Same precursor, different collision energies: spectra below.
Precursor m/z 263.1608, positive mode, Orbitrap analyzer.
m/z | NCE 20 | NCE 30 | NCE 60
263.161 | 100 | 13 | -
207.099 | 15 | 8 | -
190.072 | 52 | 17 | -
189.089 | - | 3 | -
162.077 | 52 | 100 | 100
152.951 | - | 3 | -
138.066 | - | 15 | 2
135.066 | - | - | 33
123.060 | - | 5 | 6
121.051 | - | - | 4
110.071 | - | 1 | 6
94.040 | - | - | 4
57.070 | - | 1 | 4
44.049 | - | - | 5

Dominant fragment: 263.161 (C12H19N6O+) at low energy, 162.077 (C7H8N5+) at high energy.
How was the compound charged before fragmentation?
[M+H]+
Write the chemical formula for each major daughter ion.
207.099 C8H11N6O+; 190.072 C8H8N5O+; 162.077 C7H8N5+
What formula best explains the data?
C12H18N6O
Any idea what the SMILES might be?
CC(Nc1ncnc2nc[nH]c12)C(=O)NC(C)(C)C
